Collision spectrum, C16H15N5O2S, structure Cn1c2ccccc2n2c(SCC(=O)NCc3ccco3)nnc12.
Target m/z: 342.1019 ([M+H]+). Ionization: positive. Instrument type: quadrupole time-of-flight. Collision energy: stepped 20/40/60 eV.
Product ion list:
245.0496 999
342.1022 694
175.0329 585
81.0345 425
131.0611 165
146.0720 88
203.0392 82
160.0097 60
119.0608 60
189.0371 42
217.0549 27
212.0311 26
134.0066 23
129.0453 23
104.0504 23
